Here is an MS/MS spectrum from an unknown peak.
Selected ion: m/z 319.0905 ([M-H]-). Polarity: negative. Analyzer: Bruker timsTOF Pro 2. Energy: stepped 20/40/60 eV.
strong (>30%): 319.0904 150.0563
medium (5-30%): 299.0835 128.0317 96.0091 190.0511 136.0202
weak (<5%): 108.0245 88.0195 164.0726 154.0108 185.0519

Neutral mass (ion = [M-H]-): 319.0905 + 1.0073 = 320.0978 Da.
71 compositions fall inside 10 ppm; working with C16H14F2N2O3 (+1.6 ppm; RDBE 10).
Candidate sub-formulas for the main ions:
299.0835 C16H12FN2O3-, loss of hydrogen fluoride (FH)
190.0511 C10H8NO3-, loss of C6H5F2N
150.0563 C8H8NO2-, loss of C8H5F2NO
136.0202 C7H3FNO-, loss of C9H10FNO2
128.0317 C6H4F2N-, loss of C10H9NO3
96.0091 C4H2NO2-, loss of C12H11F2NO
Product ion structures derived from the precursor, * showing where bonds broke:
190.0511 *C(=O)CN1C(=O)C2CC=CCC2C1=O
150.0563 *N1C(=O)C2CC=CCC2C1=O
128.0317 *Nc1cc(F)ccc1F
ID: O=C(CN1C(=O)C2CC=CCC2C1=O)Nc1cc(F)ccc1F  FORMULA: C16H14F2N2O3
Similar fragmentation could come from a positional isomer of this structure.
